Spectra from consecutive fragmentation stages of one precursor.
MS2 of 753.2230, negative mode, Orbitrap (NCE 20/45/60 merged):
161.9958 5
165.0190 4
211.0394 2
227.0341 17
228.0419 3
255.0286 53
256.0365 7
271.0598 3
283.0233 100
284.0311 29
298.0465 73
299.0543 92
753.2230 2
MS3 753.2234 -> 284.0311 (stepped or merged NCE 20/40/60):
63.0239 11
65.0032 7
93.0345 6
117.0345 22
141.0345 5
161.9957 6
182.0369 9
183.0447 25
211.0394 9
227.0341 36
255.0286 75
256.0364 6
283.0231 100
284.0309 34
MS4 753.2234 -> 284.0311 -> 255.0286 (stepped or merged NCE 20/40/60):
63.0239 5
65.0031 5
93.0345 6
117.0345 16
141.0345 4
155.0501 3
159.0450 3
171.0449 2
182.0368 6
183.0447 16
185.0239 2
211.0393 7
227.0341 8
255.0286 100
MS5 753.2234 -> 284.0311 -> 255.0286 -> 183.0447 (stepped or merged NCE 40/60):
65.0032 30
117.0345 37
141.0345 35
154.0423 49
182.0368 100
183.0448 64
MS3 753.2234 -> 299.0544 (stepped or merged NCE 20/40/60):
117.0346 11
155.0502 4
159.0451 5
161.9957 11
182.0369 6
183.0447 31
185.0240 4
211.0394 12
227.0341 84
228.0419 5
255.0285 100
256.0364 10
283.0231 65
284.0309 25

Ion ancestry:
C34H41O19- -(C19H33O13)-> C15H8O6- -(CHO)-> C14H7O5-
C34H41O19- -(C18H30O13)-> C16H11O6-
ADDUCT: [M-H]-
FORMULA: C34H42O19
SMILES: COc1cc(O)c2c(=O)c(OC3OC(COC4OC(C)C(O)C(OC5OC(C)C(O)C(O)C5O)C4O)C(O)C(O)C3O)c(-c3ccc(O)cc3)oc2c1
NAME: Catharticin
